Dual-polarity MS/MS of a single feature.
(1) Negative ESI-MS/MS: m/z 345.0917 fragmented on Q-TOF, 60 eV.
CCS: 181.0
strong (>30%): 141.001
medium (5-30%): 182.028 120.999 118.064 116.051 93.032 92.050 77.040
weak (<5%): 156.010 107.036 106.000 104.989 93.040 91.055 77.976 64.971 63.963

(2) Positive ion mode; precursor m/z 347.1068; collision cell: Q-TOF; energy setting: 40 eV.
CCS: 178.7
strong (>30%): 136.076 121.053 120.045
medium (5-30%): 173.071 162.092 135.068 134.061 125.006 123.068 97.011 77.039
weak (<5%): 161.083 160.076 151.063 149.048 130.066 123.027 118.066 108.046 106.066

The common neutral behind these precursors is 346.0990 from 345.0917 as [M-H]-, 346.0995 from 347.1068 as [M+H]+.
{"formula": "C17H18N2O4S", "fragments": "from the [M+H]+ precursor, 136.076 C8H10NO+; 135.068 C8H9NO+; 125.006 C6H5OS+; 121.053 C7H7NO+; 120.045 C7H6NO+", "smiles": "COc1ccccc1N1CCC(NS(=O)(=O)c2ccccc2)C1=O"}
